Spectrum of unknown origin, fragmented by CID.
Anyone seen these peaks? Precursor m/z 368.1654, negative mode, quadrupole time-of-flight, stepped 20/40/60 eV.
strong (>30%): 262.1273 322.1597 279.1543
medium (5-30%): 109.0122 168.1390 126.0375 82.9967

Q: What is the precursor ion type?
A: [M+HCOO]-
Q: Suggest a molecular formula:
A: C16H25N3O2S
Q: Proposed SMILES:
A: CC1CCC(C)(NC(=O)CC(NC(N)=O)c2cccs2)CC1
